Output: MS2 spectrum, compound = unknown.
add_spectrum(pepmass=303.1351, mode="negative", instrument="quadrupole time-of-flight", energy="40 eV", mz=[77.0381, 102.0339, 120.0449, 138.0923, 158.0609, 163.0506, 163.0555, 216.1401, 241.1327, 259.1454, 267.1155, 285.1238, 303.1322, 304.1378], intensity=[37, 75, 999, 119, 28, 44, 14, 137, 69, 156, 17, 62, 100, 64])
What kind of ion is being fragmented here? [M-H]-
Top-ranked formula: C16H20N2O4
Functional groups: carboxylic acid; amide; benzene ring; piperidine
SMILES: NC(=O)c1cccc(C(=O)N2CCCCC2CCC(=O)O)c1
